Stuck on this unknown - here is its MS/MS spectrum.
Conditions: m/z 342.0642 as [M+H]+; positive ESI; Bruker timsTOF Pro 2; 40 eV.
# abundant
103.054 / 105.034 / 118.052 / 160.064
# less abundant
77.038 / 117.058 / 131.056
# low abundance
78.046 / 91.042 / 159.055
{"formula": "C17H12ClN3O3", "smiles": "COc1cc(C#N)cc(Cl)c1OCc1nnc(-c2ccccc2)o1"}
